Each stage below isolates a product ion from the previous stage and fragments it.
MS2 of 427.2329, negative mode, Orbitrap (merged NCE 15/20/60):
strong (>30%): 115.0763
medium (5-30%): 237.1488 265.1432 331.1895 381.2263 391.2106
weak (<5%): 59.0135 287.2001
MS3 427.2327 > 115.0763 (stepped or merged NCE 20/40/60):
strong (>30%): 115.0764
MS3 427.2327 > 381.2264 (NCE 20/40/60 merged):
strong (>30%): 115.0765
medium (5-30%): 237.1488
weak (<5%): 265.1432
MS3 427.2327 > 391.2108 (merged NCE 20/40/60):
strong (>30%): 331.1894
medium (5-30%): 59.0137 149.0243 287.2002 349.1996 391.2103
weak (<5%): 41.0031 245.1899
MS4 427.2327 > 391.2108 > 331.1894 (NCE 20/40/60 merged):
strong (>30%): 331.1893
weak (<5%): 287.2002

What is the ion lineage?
C22H35O8- -(C16H24O6)-> C6H11O2-
C22H35O8- -(CH2O2)-> C21H33O6-
C22H35O8- -(H4O2)-> C22H31O6- -(C2H4O2)-> C20H27O4-
Adduct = [M+HCOO]-
Formula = C21H34O6
Class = Naphthofurans
Smiles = CCCCCC(=O)OC1C=C2COC(O)C2(O)C2(C)C(O)CCC(C)(C)C12
